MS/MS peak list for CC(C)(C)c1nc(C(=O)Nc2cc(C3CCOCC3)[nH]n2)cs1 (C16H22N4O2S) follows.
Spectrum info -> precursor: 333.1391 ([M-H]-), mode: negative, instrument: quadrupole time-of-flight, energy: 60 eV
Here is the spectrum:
136.0877 (6) <C7H10N3->
140.0542 (2) <C7H10NS->
147.0440 (49)
160.0515 (4) <C8H6N3O->
162.0669 (100) <C8H8N3O->
166.0992 (2) <C8H12N3O->
174.0668 (34) <C9H8N3O->
192.0775 (21) <C9H10N3O2->
Ion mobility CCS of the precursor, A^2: 217.0
